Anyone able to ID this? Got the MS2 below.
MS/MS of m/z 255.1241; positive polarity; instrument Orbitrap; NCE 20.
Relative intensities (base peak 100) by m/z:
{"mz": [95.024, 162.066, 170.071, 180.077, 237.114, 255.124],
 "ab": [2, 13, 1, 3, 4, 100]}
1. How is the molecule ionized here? [M+H]+
2. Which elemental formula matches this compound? C14H14N4O
3. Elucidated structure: Nc1nc(C2CC2)ncc1C(=O)Nc1ccccc1
